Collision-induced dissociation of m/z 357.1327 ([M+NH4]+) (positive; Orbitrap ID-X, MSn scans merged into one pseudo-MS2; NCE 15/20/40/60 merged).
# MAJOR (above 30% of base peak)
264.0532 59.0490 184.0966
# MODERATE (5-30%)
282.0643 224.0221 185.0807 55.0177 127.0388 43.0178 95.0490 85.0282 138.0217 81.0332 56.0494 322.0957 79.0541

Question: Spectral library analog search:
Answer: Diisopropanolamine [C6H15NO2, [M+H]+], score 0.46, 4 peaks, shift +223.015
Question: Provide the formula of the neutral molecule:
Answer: C12H21NO8S
Question: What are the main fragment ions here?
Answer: 282.0643 C9H16NO7S+, 264.0532 C9H14NO6S+, 224.0221 C6H10NO6S+, 185.0807 C9H13O4+, 127.0388 C6H7O3+, 59.0490 C3H7O+, 55.0177 C3H3O+, 43.0178 C2H3O+
Question: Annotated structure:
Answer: C12OC(C)(C)OC1COC1(COS(N)(=O)=O)OC(C)(C)OC21
Question: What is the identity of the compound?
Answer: topiramate
